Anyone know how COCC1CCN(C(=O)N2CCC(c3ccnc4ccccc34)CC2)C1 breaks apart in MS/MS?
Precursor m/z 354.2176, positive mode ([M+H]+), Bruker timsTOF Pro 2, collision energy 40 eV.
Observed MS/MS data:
Strong (above 30% of base peak): 239.118 [C15H15N2O+]; 196.113 [C14H14N+]; 168.081 [C12H10N+]; 142.087 [C7H12NO2+]. Medium (5-30%): 354.217 [C21H28N3O2+]; 224.095 [C14H12N2O+]; 221.107 [C15H13N2+]; 211.087 [C13H11N2O+]; 194.097 [C14H12N+]; 182.096 [C13H12N+]; 181.089 [C13H11N+]; 180.081 [C13H10N+]; 170.097 [C12H12N+]; 167.073 [C12H9N+]; 154.066 [C11H8N+]; 130.065 [C9H8N+]; 112.076 [C6H10NO+]; 110.060 [C6H8NO+]; 99.080 [C6H11O+]; 82.065 [C5H8N+].
